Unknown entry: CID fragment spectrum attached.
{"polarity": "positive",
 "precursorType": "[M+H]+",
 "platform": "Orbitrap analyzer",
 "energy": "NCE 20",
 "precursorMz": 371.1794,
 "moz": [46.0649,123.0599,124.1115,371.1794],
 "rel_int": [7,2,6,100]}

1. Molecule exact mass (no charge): 370.1726
2. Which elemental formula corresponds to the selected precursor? C18H28FN2O3S+
3. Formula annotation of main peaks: 124.1115 C8H14N+, 46.0649 C2H8N+
4. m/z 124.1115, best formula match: C8H14N+
5. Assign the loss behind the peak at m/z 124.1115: C10H14FNO3S
6. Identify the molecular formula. C18H27FN2O3S
7. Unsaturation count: 6
8. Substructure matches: tertiary amine, sulfonamide, benzene ring, morpholine, aryl fluoride
9. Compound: 4-[2-(4-fluorophenyl)ethanesulfonyl]-N,N-dimethyl-octahydro-2H-1,4-benzoxazin-7-amine
10. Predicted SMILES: c1cc(CCS(=O)(=O)N2CCOC3CC(N(C)C)CCC32)ccc1F
